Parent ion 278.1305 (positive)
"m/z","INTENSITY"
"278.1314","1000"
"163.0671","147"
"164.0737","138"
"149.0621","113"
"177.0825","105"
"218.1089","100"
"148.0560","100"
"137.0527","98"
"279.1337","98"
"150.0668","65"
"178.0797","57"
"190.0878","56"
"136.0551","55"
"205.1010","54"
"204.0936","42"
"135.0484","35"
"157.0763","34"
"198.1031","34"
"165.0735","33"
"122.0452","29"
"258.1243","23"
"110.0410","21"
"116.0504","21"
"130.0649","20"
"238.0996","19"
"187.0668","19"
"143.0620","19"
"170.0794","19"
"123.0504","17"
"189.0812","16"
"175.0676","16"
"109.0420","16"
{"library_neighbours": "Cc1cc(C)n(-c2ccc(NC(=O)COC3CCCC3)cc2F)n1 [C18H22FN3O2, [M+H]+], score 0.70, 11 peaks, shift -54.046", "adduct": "[M+H]+", "formula": "C14H16FN3O2", "rdbe": "8", "smiles": "COC(=O)CNc1ccc(-n2nc(C)cc2C)c(F)c1", "instrument": "Bruker timsTOF Pro 2", "collision_energy": "stepped 20/40/60 eV", "ccs": "166.5"}
